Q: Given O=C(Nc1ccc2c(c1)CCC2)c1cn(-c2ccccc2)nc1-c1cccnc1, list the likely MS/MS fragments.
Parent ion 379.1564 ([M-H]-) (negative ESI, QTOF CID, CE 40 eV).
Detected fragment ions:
116.0506 347 C8H6N-
143.0614 62 C9H7N2-
220.0881 999 C14H10N3-
CCS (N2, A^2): 205.8
